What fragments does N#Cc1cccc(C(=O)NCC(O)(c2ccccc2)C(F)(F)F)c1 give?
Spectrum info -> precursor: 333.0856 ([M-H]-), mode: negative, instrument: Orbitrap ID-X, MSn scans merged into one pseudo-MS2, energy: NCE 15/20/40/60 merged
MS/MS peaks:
INTENSE [> 30 %]: [102.0345 [C7H4N-], 263.0812, 160.0396 [C9H6NO2-]]
MODERATE [5–30 %]: [132.0449 [C8H6NO-], 245.0707 [C16H9N2O-], 236.0705 [C15H10NO2-], 41.9982 [CNO-]]
FAINT [≤ 5 %]: [234.0549]
